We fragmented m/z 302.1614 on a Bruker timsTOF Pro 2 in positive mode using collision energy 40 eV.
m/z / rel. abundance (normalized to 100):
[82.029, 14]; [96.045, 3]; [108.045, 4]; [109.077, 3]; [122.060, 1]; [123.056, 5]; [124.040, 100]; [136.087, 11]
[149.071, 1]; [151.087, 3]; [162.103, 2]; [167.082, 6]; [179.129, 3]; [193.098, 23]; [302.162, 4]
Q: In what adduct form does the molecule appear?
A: [M+H]+
Q: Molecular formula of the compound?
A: C15H19N5O2
Q: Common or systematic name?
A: 4-[4-(2,5-dimethyl-1,3-oxazole-4-carbonyl)piperazin-1-yl]-6-methylpyrimidine
Q: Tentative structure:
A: Cc1cc(N2CCN(C(=O)c3nc(C)oc3C)CC2)ncn1
